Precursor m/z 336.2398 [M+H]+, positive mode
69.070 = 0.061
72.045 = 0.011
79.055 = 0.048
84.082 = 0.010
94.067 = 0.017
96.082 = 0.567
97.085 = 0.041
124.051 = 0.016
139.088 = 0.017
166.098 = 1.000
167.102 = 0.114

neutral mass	335.2321
formula	C17H29N5O2
smiles	CC(C)N(CCNC(=O)Cn1nc2n(c1=O)CCCCC2)C1CC1
instrument	Bruker timsTOF Pro 2
collision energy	60 eV
ccs	181.6
